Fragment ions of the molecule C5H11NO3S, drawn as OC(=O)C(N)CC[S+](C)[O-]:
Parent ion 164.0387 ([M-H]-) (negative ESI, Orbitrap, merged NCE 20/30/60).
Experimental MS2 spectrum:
strong (>30%): 100.040 76.970 164.038 63.962 79.957 62.991
medium (5-30%): 77.978 60.975 149.015 72.009 48.975 80.965
